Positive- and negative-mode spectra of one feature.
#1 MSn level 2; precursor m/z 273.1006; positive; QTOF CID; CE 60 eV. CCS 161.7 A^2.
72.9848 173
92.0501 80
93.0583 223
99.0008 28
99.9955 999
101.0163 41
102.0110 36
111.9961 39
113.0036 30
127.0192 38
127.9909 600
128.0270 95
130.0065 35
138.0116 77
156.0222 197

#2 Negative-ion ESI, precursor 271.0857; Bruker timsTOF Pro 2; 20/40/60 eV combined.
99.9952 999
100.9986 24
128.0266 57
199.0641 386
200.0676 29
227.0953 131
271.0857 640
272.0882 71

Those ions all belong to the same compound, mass 272.0933 from 273.1006 as [M+H]+; 272.0930 from 271.0857 as [M-H]-.
Formula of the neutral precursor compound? C12H17ClN2O3. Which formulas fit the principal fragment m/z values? from the [M-H]- precursor, 227.0953 C11H16ClN2O-; 199.0641 C9H12ClN2O-; 128.0266 C6H7ClN-; 99.9952 C4H3ClN-. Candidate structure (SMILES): CCn1cc(Cl)cc1C(=O)NC(C(=O)O)C(C)C.
